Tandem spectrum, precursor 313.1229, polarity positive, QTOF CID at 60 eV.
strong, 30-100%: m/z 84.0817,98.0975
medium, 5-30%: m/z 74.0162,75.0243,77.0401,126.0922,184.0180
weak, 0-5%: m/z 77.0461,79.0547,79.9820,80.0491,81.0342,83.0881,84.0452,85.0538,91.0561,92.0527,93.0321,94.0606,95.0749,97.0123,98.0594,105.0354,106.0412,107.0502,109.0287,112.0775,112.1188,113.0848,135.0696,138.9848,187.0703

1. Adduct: [M+H]+
2. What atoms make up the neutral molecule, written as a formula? C14H20N2O4S
3. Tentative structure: c1(OCC(=O)N2CCCCC2C)ccc(S(N)(=O)=O)cc1
